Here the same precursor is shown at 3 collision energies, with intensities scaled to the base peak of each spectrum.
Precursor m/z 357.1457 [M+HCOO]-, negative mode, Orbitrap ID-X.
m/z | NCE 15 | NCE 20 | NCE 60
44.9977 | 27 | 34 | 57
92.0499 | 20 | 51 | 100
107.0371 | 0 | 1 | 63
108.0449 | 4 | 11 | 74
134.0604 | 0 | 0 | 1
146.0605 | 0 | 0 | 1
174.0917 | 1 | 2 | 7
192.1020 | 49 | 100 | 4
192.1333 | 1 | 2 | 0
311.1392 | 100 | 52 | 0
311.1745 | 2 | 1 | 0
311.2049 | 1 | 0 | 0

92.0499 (C6H6N-) becomes the base peak at high energy, while 311.1392 (C18H19N2O3-) holds that role at low energy.
Peak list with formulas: 311.1392 C18H19N2O3-, 108.0449 C6H6NO-, 107.0371 C6H5NO-, 92.0499 C6H6N-
What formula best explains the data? C18H20N2O3
Report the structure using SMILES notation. O=C(Nc1ccccc1)Nc1ccccc1OCC1CCCO1
